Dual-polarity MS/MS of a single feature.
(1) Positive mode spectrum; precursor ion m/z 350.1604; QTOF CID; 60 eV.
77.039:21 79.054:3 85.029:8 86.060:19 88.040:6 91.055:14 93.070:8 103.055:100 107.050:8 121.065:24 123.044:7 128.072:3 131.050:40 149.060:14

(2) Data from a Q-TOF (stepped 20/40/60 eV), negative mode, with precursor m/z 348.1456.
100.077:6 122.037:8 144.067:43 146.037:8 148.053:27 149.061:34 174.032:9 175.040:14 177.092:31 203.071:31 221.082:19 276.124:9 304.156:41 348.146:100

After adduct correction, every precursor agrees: 349.1531 from 350.1604 as [M+H]+; 349.1529 from 348.1456 as [M-H]-.
Proposed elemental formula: C18H23NO6. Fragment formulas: from the [M+H]+ precursor, 131.050 C9H7O+, 121.065 C8H9O+, 103.055 C8H7+, 86.060 C4H8NO+, 77.039 C6H5+. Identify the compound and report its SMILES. O(CC)c1cccc2c1OCC(C(=O)N1CCOC(CC(=O)O)C1)C2.
